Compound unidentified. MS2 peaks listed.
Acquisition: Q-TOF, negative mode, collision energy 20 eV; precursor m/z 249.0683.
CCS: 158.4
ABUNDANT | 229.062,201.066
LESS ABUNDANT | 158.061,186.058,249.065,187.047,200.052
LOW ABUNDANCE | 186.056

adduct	[M-H]-
neutral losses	FH (hydrogen fluoride) to 229.062
formula	C12H11FN2O3
smiles	O=C1COc2ccc(C(=O)NC3CC3F)cc2N1
